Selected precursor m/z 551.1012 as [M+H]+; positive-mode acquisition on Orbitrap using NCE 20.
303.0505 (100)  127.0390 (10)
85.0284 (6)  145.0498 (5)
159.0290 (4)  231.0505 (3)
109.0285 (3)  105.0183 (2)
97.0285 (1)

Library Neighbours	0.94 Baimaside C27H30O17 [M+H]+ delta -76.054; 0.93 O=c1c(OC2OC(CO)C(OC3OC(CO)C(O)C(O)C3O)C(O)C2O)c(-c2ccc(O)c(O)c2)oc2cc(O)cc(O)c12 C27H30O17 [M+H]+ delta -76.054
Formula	C24H22O15
Precursor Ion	C24H23O15+
Fragments	303.0505 C15H11O7+; 159.0290 C6H7O5+; 145.0498 C6H9O4+; 127.0390 C6H7O3+; 85.0284 C4H5O2+
Class	Flavonoids / Flavonoid glycosides
Np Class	Shikimates and Phenylpropanoids > Flavonoids > Flavonols
Smiles	O=C(O)CC(=O)OCC1OC(Oc2c(-c3ccc(O)c(O)c3)oc3cc(O)cc(O)c3c2=O)C(O)C(O)C1O
Name	Quercetin 3-O-malonylglucoside
Reported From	Morus alba
